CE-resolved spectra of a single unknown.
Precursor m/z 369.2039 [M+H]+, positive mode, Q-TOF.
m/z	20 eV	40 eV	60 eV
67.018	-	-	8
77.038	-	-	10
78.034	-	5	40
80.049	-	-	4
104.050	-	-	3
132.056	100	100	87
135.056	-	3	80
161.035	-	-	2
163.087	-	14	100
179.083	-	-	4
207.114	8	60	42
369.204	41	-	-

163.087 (C9H11N2O+) becomes the base peak at high energy, while 132.056 (C7H6N3+) holds that role at low energy.
What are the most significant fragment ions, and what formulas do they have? 207.114 C11H15N2O2+; 163.087 C9H11N2O+; 135.056 C7H7N2O+; 132.056 C7H6N3+; 78.034 C5H4N+
What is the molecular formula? C19H24N6O2
What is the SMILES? CCn1nc(C(=O)N(C)Cc2nnc3ccccn23)c2c1C(C)OC(C)C2
